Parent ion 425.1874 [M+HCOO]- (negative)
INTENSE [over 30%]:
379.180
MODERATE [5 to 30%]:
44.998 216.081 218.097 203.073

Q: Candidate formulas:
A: C26H24N2O (+0.9 ppm), C15H27ClF2N6O (-2.9 ppm), C16H30F5O2P (-3.1 ppm), C16H30F2N4S2 (+3.2 ppm), C24H29O2P (-3.5 ppm); 33 CHNOPSFCl formulas within 5 ppm
Q: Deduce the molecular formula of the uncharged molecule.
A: C26H24N2O
Q: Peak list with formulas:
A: 379.180 C26H23N2O-, 218.097 C16H12N-, 216.081 C16H10N-
Q: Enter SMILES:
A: Cc1c(-c2ccccc2)nc2ccccc2c1C(=O)NC(CC)c1ccccc1
Q: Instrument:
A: Orbitrap ID-X
Q: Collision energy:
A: stepped or merged NCE 15/20/60
